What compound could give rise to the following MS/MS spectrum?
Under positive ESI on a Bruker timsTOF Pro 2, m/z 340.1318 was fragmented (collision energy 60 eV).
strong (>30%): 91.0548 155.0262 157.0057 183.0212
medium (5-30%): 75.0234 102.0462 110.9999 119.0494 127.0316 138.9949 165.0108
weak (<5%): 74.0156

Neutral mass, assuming [M+H]+: 340.1318 - 1.0073 = 339.1245 Da.
The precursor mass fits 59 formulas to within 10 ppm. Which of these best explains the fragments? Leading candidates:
C9H22N7O3PS +0.8 ppm, 100%
C12H19F2N3O6 +1.0 ppm, 95%
C17H22ClNO4 +2.3 ppm, 100%
C16H22NO5P +2.8 ppm, 100%
Fragment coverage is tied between C17H22ClNO4 and C16H22NO5P; the assignment is C17H22ClNO4 (+2.3 ppm, RDBE 7).
Product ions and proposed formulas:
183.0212 C9H8ClO2+, loss of C8H15NO2
165.0108 C9H6ClO+, loss of C8H17NO3
157.0057 C7H6ClO2+, loss of C10H17NO2
155.0262 C8H8ClO+, loss of C9H15NO3
138.9949 C7H4ClO+, loss of C10H19NO3
127.0316 C7H8Cl+, loss of C10H15NO4
110.9999 C6H4Cl+, loss of C11H19NO4
91.0548 C7H7+, loss of C10H16ClNO4; benzyl/tropylium
75.0234 C6H3+, loss of C11H20ClNO4
Result: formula C17H22ClNO4, SMILES O=C(O)CC1CCCN(Cc2cc(Cl)c3c(c2)OCCO3)CC1
